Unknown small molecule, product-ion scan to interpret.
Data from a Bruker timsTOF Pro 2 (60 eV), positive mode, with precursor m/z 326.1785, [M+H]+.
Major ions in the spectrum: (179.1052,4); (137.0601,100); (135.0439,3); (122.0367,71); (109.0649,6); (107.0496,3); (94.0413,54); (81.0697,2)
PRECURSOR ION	C17H28NO3S+
FRAGMENTS	179.1052 C11H15O2+, 137.0601 C8H9O2+, 122.0367 C7H6O2+, 109.0649 C7H9O+, 94.0413 C6H6O+
DIAGNOSTIC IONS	107.0496 = hydroxybenzyl
FORMULA	C17H27NO3S
GROUPS	methoxy, tertiary amine, benzene ring
SMILES	CCCOc1cc(CN2CCS(=O)C(C)C2C)ccc1OC
